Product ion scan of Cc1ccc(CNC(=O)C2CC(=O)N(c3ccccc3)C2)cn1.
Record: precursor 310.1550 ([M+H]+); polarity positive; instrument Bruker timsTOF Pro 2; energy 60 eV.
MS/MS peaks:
77.039   41.8 | 79.055   20.6 | 94.066   4.6 | 104.050   2.1 | 106.066   100.0 | 117.058   4.3 | 121.077   7.8 | 123.092   3.5 | 132.081   4.6 | 159.092   2.9 | 160.076   2.1 | 177.103   7.1
